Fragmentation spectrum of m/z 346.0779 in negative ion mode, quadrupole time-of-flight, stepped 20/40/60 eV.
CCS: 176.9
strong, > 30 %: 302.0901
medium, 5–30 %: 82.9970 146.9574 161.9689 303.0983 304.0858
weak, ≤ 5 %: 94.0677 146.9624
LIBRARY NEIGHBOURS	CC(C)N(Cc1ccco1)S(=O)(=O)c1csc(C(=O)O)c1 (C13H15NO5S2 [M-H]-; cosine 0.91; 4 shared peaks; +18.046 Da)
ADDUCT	[M-H]-
FORMULA	C14H21NO5S2
FRAGMENTS	302.0901 C13H20NO3S2-, 161.9689 C4H4NO2S2-, 146.9574 C4H3O2S2-, 82.9970 C4H3S-
NEUTRAL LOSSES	CO2 (carbon dioxide) to 302.0901
GROUPS	carboxylic acid, sulfonamide, piperidine, thiophene
SMILES	CC(C)OC1CCN(S(=O)(=O)c2csc(C(=O)O)c2)C(C)C1
